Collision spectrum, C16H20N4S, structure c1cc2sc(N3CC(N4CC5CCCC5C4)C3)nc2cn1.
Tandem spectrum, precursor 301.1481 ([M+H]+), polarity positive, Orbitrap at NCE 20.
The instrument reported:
124.112 ... 12, 136.112 ... 3, 138.127 ... 2, 150.127 ... 8, 164.027 ... 8, 165.139 ... 2, 190.043 ... 9, 192.059 ... 7
301.148 ... 100
